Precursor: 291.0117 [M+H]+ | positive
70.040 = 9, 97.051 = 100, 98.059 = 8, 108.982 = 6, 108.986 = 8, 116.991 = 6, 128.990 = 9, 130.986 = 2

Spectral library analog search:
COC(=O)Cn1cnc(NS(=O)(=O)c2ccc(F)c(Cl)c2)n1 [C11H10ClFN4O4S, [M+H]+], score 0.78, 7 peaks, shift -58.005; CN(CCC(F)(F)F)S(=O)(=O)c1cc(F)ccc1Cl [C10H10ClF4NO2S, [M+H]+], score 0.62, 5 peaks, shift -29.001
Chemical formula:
C9H8ClFN4O2S
For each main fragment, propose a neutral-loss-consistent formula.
128.990 C6H3ClF+; 97.051 C3H5N4+; 70.040 C2H4N3+
Give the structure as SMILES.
Cn1ncnc1NS(=O)(=O)c1ccc(F)cc1Cl
MS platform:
Bruker timsTOF Pro 2
Collision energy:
60 eV
CCS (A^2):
154.2
